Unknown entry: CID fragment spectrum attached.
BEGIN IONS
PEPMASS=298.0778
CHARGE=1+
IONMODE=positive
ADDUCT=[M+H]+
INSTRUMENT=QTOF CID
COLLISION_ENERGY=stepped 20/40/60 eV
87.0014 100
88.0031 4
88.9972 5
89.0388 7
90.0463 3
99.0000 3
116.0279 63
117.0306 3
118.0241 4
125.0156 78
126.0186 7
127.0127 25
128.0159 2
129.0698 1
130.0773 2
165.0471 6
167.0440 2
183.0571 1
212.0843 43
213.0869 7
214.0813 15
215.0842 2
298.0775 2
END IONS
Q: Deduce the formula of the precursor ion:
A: C13H17ClN3OS+
Q: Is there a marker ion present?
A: 125.0156 = chlorobenzyl
Q: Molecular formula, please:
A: C13H16ClN3OS
Q: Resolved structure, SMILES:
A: Clc1ccc(CC(C)(CO)NCc2nncs2)cc1
